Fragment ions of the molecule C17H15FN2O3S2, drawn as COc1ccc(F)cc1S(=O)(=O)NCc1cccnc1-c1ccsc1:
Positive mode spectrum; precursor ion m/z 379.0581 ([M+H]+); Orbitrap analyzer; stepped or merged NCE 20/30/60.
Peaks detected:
mz_values = np.array([130.0650,141.0572,147.0261,156.0679,157.0759,173.0295,174.0373,379.0583])
intensity_values = np.array([23,5,7,3,8,23,100,38])
label = ["","","","","","","C10H8NS+","C17H16FN2O3S2+"]
